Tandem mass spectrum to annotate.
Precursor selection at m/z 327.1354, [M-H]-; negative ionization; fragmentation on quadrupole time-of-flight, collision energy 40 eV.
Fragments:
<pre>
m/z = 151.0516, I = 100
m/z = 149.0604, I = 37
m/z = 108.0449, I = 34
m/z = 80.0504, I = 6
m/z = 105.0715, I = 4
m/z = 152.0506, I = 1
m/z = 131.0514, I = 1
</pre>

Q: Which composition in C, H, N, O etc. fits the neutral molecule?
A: C18H20N2O4
Q: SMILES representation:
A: CC(NC(=O)c1ccn(C)c(=O)c1)C(Cc1ccccc1)C(=O)O
